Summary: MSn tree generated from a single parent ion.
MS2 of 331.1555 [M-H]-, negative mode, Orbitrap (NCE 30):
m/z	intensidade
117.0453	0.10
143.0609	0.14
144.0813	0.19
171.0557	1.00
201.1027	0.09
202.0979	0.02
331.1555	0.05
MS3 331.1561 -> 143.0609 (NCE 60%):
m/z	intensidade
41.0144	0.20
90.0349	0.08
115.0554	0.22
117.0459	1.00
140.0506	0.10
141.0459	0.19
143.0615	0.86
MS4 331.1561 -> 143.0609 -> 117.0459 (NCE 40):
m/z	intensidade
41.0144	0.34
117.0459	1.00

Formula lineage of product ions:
C20H19N4O- -(C11H12N2O)-> C9H7N2- -(C2H2)-> C7H5N2-
- Predicted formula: C20H20N4O
- Connectivity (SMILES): CC(c1cccc(C#N)c1)N(C)C(=O)CCc1[nH]nc2ccccc12
